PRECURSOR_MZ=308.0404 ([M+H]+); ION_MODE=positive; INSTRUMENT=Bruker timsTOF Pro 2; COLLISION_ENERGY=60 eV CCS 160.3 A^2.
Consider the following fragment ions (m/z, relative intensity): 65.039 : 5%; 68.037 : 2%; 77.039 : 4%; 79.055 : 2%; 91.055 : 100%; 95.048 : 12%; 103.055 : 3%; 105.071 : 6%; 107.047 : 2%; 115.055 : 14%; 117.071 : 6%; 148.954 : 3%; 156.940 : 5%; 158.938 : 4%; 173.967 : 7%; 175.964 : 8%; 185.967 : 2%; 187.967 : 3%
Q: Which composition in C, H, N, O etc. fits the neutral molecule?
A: C13H14BrN3O
Q: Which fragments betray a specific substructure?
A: 91.055 = benzyl/tropylium; 77.039 = phenyl
Q: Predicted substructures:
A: alcohol; benzene ring; pyrimidine; aryl bromide
Q: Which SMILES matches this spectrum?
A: OCC(Cc1ccccc1)Nc1ncc(Br)cn1
